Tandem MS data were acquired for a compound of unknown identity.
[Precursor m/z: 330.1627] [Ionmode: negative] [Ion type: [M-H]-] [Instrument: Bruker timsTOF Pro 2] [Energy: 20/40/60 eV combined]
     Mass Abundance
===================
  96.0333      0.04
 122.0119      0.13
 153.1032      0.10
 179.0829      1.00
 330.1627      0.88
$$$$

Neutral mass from [M-H]-: 330.1627 + 1.0073 = 331.1700 Da.
Of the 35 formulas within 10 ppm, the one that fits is C18H22FN3O2 (+1.1 ppm, RDBE 9).
With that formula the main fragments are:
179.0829 C9H11N2O2-, loss of C9H10FN
153.1032 C8H13N2O-, loss of C10H8FNO
122.0119 C5H2N2O2-, loss of C13H19FN
96.0333 C4H4N2O-, loss of C14H17FNO
Substructures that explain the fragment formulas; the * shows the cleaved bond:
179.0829 *C(=O)Cc1cc(=O)n(CC(C)C)[nH]1
153.1032 *Cc1cc(=O)n(CC(C)C)[nH]1
122.0119 *C(=O)Cc1cc(=O)n(*)[nH]1
We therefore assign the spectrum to CC(C)Cn1[nH]c(CC(=O)N2CCc3ccc(F)cc3C2)cc1=O, a compound of formula C18H22FN3O2.
